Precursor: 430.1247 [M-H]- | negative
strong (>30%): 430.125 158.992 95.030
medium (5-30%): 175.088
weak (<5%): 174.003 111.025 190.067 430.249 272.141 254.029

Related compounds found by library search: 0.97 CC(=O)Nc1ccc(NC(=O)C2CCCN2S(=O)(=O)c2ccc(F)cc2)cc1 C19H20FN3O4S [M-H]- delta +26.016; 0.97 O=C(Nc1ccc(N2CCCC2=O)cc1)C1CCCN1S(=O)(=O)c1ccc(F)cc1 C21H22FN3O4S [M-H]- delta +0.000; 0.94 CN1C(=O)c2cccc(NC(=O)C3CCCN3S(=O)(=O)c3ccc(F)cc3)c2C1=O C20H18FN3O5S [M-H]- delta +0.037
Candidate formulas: C21H22FN3O4S (+1.1 ppm), C15H26N7O2PS2 (-1.7 ppm), C24H18F5NO (+2.6 ppm), C16H25N5O5S2 (+5.3 ppm), C15H31Cl2N5OS2 (-6.3 ppm); 210 CHNOPSFCl formulas within 10 ppm
Molecular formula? C21H22FN3O4S
Canonical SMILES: O=C(Nc1cccc(N2CCCC2=O)c1)C1CCCN1S(=O)(=O)c1ccc(F)cc1
Instrument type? Bruker timsTOF Pro 2
Energy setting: 20/40/60 eV combined
CCS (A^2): 196.9
